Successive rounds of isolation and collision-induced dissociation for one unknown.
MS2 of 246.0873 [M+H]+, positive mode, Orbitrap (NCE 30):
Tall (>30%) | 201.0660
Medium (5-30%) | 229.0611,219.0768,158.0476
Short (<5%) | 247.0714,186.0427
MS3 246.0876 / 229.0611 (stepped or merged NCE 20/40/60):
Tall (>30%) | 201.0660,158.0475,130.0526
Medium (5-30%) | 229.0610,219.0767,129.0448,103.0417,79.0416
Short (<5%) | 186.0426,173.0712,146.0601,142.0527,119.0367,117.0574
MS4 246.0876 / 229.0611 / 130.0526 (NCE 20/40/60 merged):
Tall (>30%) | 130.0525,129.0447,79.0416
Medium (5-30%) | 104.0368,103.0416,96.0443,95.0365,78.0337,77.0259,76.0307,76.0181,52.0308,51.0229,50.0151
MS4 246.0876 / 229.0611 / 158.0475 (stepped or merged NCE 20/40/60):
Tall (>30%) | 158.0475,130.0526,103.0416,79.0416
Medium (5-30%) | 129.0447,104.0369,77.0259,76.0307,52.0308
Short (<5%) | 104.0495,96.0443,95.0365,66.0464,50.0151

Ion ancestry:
C12H12N3O3+, minus H3N gives C12H9N2O3+, minus C3H3O2 gives C9H6N2O+
Formula: C12H11N3O3
Class: Pyridines and derivatives / Bipyridines and oligopyridines
Smiles: COc1cc(C(N)=O)nc(-c2ccccn2)c1O
Name: Dipyrimicin B
